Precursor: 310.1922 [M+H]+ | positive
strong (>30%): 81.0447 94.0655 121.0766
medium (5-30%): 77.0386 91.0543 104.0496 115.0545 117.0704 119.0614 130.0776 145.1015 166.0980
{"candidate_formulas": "C19H23N3O (+2.6 ppm), C17H28NO2P (-2.7 ppm), C9H21F2N9O (+3.9 ppm); 15 CHNOPSFCl formulas within 10 ppm", "formula": "C19H23N3O", "smiles": "CC1CCC(NC(=O)C2CCn3cncc3C2)c2ccccc21", "name": "N-(4-methyl-1,2,3,4-tetrahydronaphthalen-1-yl)-5H,6H,7H,8H-imidazo[1,5-a]pyridine-7-carboxamide", "instrument": "Bruker timsTOF Pro 2", "collision_energy": "60 eV", "ccs": "182.3"}
